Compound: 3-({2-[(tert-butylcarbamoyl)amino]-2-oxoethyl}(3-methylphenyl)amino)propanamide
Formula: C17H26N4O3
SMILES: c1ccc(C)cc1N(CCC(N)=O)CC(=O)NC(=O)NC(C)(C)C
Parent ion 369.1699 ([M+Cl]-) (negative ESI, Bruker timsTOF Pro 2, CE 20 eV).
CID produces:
MEDIUM (5-30%) | 217.098 [C12H13N2O2-] 263.152 333.195 [C17H25N4O3-]
TALL (>30%) | 163.088 [C9H11N2O-] 234.124 [C12H16N3O2-]
